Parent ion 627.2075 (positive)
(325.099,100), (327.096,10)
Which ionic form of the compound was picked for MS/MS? [2M+Na]+
Monoisotopic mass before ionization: 302.1089
What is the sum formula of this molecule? C16H18N2O2S
MS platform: Bruker timsTOF Pro 2
Which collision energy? stepped 20/40/60 eV
CCS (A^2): 230.6
